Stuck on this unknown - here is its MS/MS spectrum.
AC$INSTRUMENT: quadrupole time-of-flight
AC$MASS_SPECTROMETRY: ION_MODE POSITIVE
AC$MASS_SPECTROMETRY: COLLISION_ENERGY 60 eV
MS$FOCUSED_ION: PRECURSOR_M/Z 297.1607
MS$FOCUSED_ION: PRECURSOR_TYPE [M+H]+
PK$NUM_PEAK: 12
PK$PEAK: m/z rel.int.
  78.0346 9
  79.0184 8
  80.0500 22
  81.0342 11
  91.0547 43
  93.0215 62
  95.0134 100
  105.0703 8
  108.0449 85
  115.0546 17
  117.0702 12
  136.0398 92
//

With [M+H]+ as the ion type, we get M = 297.1607 - 1.0073 = 296.1534.
Neutral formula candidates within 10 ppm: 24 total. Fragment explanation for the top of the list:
C15H21FN2O3 -0.7 ppm, 98%
C18H20N2O2 +3.2 ppm, 98%
C15H24N2O2S -8.2 ppm, 98%
C11H17FN8O +8.4 ppm, 57%
Rather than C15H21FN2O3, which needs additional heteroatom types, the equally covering C18H20N2O2 is selected (+3.2 ppm, RDBE 10).
Going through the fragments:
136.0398 C7H6NO2+, loss of C11H15N
117.0702 C9H9+, loss of C9H12N2O2
115.0546 C9H7+, loss of C9H14N2O2
108.0449 C6H6NO+, loss of C12H15NO
93.0215 C5H3NO+, loss of C13H18NO
91.0547 C7H7+, loss of C11H14N2O2; benzyl/tropylium
81.0342 C5H5O+, loss of C13H16N2O
80.0500 C5H6N+, loss of C13H15NO2
78.0346 C5H4N+, loss of C13H17NO2
Conclusion: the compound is COc1ccc(C(=O)N2CCC(c3ccccc3)CC2)cn1, formula C18H20N2O2.
